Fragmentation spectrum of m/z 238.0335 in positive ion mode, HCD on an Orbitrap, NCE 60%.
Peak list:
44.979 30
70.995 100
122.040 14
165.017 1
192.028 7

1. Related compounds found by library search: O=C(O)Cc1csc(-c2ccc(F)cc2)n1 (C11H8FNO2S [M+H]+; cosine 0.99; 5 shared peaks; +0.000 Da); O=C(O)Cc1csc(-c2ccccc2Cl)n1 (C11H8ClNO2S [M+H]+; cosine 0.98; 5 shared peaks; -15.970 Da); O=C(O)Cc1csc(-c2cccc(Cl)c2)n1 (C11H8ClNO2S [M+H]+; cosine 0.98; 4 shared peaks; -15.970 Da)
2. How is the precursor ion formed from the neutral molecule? [M+H]+
3. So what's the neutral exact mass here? 237.0260
4. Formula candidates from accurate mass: C9H2F3N5 (0.0 ppm), C5H7F4NO5 (+0.8 ppm), C11H8FNO2S (+1.0 ppm), C8H9F2NO3S (-3.8 ppm), C6H3F4N5O (-4.8 ppm); 8 CHNOPSFCl formulas within 5 ppm
5. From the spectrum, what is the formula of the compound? C11H8FNO2S
6. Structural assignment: O=C(O)Cc1csc(-c2ccccc2F)n1
